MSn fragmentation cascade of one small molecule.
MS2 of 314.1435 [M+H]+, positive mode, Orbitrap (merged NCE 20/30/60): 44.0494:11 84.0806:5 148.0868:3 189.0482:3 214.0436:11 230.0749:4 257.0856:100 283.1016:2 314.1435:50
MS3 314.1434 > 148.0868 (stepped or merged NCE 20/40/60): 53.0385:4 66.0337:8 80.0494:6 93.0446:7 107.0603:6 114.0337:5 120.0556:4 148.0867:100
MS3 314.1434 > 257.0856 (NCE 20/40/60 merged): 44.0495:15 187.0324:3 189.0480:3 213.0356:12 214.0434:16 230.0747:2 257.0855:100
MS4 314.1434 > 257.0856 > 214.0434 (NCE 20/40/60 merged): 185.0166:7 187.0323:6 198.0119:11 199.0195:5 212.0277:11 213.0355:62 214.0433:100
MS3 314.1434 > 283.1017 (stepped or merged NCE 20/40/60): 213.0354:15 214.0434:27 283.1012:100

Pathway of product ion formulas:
C16H20N5S+ -(C3H7N)-> C13H13N4S+ -(C2H5N)-> C11H8N3S+
C16H20N5S+ -(CH5N)-> C15H15N4S+
{"formula": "C16H19N5S", "smiles": "Cc1cc(C)c2c(n1)sc1c(N3CCN(C)CC3)ncnc12"}
